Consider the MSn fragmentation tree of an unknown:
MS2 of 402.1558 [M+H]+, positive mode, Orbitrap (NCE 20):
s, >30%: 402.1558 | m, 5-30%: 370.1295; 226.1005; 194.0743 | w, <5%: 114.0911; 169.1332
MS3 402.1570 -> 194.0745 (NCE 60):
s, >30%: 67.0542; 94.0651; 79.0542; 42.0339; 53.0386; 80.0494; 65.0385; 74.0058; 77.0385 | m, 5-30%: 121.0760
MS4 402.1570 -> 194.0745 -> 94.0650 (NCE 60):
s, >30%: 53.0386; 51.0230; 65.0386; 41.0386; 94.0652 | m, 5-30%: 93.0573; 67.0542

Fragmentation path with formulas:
C17H23F3N5OS+ -(C8H11F3N2O)-> C9H12N3S+ -(C3H4N2S)-> C6H8N+
- Assigned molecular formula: C17H22F3N5OS
- SMILES: COCc1nsc(N2CCC(CN(C)c3cc(C(F)(F)F)ccn3)CC2)n1
